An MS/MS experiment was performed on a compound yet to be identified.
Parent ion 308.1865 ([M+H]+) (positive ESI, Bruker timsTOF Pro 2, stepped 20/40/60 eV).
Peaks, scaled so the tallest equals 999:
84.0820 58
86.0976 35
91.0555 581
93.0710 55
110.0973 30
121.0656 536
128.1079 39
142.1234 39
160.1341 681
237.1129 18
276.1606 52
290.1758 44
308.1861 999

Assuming [M+H]+, what neutral mass results? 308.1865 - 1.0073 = 307.1792 Da.
Within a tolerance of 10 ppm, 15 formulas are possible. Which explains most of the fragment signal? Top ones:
C14H26FNO5 -0.9 ppm, 74%
C17H25NO4 +2.8 ppm, 100%
C15H22FN5O -5.3 ppm, 63%
C10H22FN7O3 +7.8 ppm, 75%
C12H23F2N5O2 -9.0 ppm, 70%
Chosen: C17H25NO4. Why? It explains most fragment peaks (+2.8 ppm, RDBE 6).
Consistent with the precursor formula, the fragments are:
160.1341 C8H18NO2+, loss of C9H8O2
121.0656 C8H9O+, loss of C9H17NO3
93.0710 C7H9+, loss of C10H17NO4
91.0555 C7H7+, loss of C10H19NO4; benzyl/tropylium
84.0820 C5H10N+, loss of C12H16O4
Substructures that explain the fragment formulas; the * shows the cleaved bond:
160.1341 *N1CC(COC)OC(C)(C)C1
121.0656 *Cc1ccccc1OC
93.0710 *Cc1ccccc1*
91.0555 *Cc1ccccc1*
Hence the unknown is C(OC)C1CN(C(=O)Cc2ccccc2OC)CC(C)(C)O1, corresponding to C17H25NO4.
